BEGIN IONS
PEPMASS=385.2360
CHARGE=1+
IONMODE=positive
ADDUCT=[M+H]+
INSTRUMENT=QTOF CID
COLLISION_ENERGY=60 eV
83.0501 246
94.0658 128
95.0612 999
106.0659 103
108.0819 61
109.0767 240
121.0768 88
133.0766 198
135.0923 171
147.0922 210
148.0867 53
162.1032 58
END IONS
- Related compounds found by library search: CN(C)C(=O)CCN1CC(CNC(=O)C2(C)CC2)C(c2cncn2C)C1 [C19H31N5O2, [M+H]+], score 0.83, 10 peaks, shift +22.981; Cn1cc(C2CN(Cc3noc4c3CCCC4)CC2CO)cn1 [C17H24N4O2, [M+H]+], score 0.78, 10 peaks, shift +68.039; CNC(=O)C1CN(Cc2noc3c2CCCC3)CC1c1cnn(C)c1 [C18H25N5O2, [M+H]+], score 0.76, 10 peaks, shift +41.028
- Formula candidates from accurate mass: C24H32O4 (-3.5 ppm), C20H28N6O2 (+3.5 ppm), C15H29ClN10 (+5.7 ppm), C13H33N6O5P (+9.7 ppm); 54 CHNOPSFCl formulas within 10 ppm
- Formula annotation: C20H28N6O2
- Formula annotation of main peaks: 147.0922 C9H11N2+, 133.0766 C8H9N2+, 109.0767 C6H9N2+, 95.0612 C5H7N2+, 83.0501 C5H7O+
- Report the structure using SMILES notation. Cc1cnn(CC(=O)N2CC(CNC(=O)C3(C)CC3)C(c3cncn3C)C2)c1
